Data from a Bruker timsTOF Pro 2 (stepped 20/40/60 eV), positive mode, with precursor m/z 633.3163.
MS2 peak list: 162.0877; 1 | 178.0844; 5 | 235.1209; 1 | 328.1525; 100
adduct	[2M+Na]+
neutral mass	305.1627
precursor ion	C34H46N2NaO8+
fragments	328.1525 C17H23NNaO4+; 178.0844 C8H13NNaO2+
formula	C17H23NO4
rdbe	7
groups	ester; amide; benzene ring; piperidine
smiles	CCOC(=O)C1CCCN(C(=O)C(C)Oc2ccccc2)C1
